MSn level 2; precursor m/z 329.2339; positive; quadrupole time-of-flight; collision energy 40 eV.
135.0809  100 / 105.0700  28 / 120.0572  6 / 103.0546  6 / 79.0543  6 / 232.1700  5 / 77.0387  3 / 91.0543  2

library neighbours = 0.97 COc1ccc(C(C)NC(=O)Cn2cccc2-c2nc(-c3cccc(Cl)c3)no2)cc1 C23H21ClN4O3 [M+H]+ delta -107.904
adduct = [M+H]+
formula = C19H28N4O
diagnostic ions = 77.0387 = phenyl
groups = methoxy, tertiary amine, benzene ring, piperidine
name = 3-[(3,5-dimethyl-1H-1,2,4-triazol-1-yl)methyl]-1-[2-(4-methoxyphenyl)ethyl]piperidine
smiles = c1(CCN2CCCC(Cn3nc(C)nc3C)C2)ccc(OC)cc1
